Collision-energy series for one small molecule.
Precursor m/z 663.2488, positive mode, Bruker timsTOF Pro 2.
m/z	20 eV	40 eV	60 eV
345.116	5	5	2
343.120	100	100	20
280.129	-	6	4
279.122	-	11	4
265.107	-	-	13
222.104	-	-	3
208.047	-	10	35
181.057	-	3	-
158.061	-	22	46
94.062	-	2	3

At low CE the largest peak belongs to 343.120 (C15H20N4NaO2S+); by high CE, 158.061 (C5H13NNaOS+) is largest.
{"adduct": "[2M+Na]+", "fragments": "343.120 C15H20N4NaO2S+, 279.122 C14H16N4NaO+, 158.061 C5H13NNaOS+", "formula": "C15H20N4O2S", "smiles": "CC(CS(C)=O)N(C)C(=O)Nc1ccn(-c2ccccc2)n1"}
